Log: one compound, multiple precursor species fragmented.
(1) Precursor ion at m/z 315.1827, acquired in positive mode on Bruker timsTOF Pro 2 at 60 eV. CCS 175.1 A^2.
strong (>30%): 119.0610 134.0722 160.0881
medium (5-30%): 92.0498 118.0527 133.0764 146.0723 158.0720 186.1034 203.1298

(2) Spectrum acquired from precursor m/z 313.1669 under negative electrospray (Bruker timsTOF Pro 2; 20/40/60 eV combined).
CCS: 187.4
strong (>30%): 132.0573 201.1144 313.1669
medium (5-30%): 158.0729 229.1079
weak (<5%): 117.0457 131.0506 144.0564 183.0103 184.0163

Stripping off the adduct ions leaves 314.1754 from 315.1827 as [M+H]+; 314.1742 from 313.1669 as [M-H]-.
Elemental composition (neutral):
C17H22N4O2
Annotate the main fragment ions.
from the [M-H]- precursor, 229.1079 C12H13N4O-; 201.1144 C11H13N4-; 158.0729 C9H8N3-; 144.0564 C8H6N3-; 132.0573 C7H6N3-
Canonical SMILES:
O=C(N1CCN(c2nc3ccccc3[nH]2)CC1)C1(O)CCCC1
Known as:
1-[4-(1H-1,3-benzodiazol-2-yl)piperazine-1-carbonyl]cyclopentan-1-ol
